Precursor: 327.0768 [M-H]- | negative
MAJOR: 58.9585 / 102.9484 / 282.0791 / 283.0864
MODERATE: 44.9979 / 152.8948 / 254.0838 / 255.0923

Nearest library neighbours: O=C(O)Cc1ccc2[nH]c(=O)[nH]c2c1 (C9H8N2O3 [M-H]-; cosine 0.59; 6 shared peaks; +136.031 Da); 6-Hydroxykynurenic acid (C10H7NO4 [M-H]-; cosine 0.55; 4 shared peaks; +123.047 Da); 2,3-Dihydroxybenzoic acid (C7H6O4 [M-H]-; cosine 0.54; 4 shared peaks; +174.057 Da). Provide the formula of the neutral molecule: C20H12N2O3. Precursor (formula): C20H11N2O3-. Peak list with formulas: 283.0864 C19H11N2O-; 282.0791 C19H10N2O-; 255.0923 C18H11N2-; 254.0838 C18H10N2-. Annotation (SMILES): c12c3c(c(-c4ccccc4)cc1[nH]c1ccc(O)cc12)C(=O)NC3=O. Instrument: Orbitrap ID-X. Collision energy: 60% (normalized).
